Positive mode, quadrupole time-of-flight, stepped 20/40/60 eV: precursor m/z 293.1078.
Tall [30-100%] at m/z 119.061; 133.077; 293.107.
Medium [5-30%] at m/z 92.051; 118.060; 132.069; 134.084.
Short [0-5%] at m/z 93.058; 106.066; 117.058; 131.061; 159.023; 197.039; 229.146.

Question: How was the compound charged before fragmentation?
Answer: [M+H]+
Question: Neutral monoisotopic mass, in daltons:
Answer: 292.0994
Question: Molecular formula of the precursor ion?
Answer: C13H17N4O2S+
Question: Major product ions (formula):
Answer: 134.084 C8H10N2+, 133.077 C8H9N2+, 132.069 C8H8N2+, 119.061 C7H7N2+, 106.066 C7H8N+, 92.051 C6H6N+
Question: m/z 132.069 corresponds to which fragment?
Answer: C8H8N2+
Question: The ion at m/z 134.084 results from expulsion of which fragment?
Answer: C5H7N2O2S
Question: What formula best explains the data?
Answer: C13H16N4O2S
Question: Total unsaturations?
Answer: 8
Question: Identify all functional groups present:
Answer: sulfonamide, pyridine, pyrazole
Question: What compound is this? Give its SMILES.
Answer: CCn1cc(S(=O)(=O)Nc2cccnc2C2CC2)cn1
